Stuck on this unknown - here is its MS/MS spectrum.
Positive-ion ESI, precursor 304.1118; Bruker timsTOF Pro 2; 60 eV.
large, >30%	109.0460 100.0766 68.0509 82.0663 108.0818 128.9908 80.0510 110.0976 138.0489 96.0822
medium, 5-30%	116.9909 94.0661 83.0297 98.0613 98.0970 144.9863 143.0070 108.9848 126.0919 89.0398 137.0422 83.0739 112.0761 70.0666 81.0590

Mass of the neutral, [M+H]+ basis: 304.1118 - 1.0073 = 303.1045 Da
Against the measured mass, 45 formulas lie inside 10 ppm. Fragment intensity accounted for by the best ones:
C12H18FN3O3S -2.5 ppm, 98%
C14H19ClFNO3 +2.6 ppm, 100%
C13H19FNO4P +3.1 ppm, 100%
C10H12F3N7O -3.4 ppm, 88%
C8H14FN9OS +6.3 ppm, 89%
NOTE: C14H19ClFNO3 and C13H19FNO4P tie on coverage -> reporting C14H19ClFNO3 (+2.6 ppm, RDBE 5)
Can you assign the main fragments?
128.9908 C6H3ClF+, loss of C8H17NO3
110.0976 C7H12N+, loss of C7H8ClFO3
109.0460 C7H6F+, loss of C7H14ClNO3; fluorobenzyl
100.0766 C5H10NO+, loss of C9H10ClFO2
96.0822 C6H10N+, loss of C8H10ClFO3
82.0663 C5H8N+, loss of C9H12ClFO3
68.0509 C4H6N+, loss of C10H14ClFO3
Candidate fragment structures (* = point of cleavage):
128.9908 *c1ccc(F)cc1Cl
All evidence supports C14H19ClFNO3 with the connectivity COC1CC(CO)N(CCOc2ccc(F)cc2Cl)C1.
